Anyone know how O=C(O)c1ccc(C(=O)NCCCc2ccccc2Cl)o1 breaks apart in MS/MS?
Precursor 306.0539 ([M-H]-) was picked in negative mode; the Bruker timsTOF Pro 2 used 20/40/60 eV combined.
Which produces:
Strong, over 30%: [262.064 [C14H13ClNO2-]]
Medium, 5 to 30%: [110.024 [C5H4NO2-],109.016 [C5H3NO2-]]
Weak, up to 5%: [194.038 [C10H9ClNO-],125.016 [C7H6Cl-]]
Ion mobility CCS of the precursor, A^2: 179.2
